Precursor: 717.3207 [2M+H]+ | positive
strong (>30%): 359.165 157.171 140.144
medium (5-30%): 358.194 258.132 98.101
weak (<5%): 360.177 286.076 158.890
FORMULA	C16H26N2O5S
SMILES	CCCCN1CCC(NS(=O)(=O)c2c(C)oc(C)c2C(=O)O)CC1
INSTRUMENT	Bruker timsTOF Pro 2
COLLISION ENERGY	60 eV
CCS	255.5
